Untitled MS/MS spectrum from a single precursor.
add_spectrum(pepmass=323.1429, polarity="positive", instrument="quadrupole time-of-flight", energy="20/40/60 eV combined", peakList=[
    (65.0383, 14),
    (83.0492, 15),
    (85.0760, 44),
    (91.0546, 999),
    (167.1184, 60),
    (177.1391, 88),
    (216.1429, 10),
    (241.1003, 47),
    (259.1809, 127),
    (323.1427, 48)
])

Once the [M+H]+ adduct is accounted for, M = 323.1429 - 1.0073 = 322.1356 Da.
10 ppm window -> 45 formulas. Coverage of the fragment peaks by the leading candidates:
C16H22N2O3S +1.6 ppm, 100%
C13H23FN2O4S -2.0 ppm, 100%
C14H27O4PS -3.5 ppm, 96%
C10H23N6O2PS +4.8 ppm, 100%
C9H19FN8O2S +6.4 ppm, 100%
Parsimony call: C16H22N2O3S (+1.6 ppm, RDBE 7) beats C13H23FN2O4S, which covers the fragments equally but needs more heteroatom kinds.
Assigned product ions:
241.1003 C11H17N2O2S+, loss of C5H6O
167.1184 C9H15N2O+, loss of C7H8O2S
91.0546 C7H7+, loss of C9H16N2O3S; benzyl/tropylium
85.0760 C4H9N2+, loss of C12H14O3S
Fragment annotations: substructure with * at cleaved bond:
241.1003 *N1CCN(S(=O)(=O)Cc2ccccc2)CC1
167.1184 *N1CCN(C(=O)C2CCC2)CC1
91.0546 *Cc1ccccc1
85.0760 *N1CCN(*)CC1
Structure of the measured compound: 1-cyclobutanecarbonyl-4-phenylmethanesulfonylpiperazine, C16H22N2O3S, O=C(C1CCC1)N1CCN(S(=O)(=O)Cc2ccccc2)CC1.
